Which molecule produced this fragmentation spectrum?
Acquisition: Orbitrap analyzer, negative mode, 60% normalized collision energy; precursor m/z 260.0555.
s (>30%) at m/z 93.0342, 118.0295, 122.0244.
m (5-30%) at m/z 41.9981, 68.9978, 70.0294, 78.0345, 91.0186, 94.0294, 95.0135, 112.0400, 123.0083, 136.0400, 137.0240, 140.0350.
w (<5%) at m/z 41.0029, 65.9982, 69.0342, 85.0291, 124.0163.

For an [M-H]- ion, the uncharged species has mass 260.0555 + 1.0073 = 261.0628 Da.
Mass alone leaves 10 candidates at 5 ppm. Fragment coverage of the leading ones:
C7H12N5O4P +0.3 ppm, 100%
C8H12ClN5O3 -0.3 ppm, 100%
C11H13F2NO2S -2.8 ppm, 100%
C13H11NO5 -3.6 ppm, 100%
Fragment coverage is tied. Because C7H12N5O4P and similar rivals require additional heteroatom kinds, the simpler C13H11NO5 is chosen (-3.6 ppm; RDBE 9).
Explaining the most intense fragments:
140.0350 C6H6NO3-, loss of C7H4O2
122.0244 C6H4NO2-, loss of C7H6O3
118.0295 C7H4NO-, loss of C6H6O4
95.0135 C5H3O2-, loss of C8H7NO3
94.0294 C5H4NO-, loss of C8H6O4
93.0342 C6H5O-, loss of C7H5NO4
91.0186 C6H3O-, loss of C7H7NO4
78.0345 C5H4N-, loss of C8H6O5
41.9981 CNO-, loss of C12H10O4; cyanate
Annotated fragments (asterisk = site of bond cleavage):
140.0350 *NC1=CC(=O)C2OC2C1O
122.0244 *NC1=CC(=O)C2OC2C1*
118.0295 *NC(=O)c1ccccc1*
93.0342 *c1ccccc1O
Final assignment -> (+)-DHMEQ, C13H11NO5, O=C(NC1=CC(=O)C2OC2C1O)c1ccccc1O
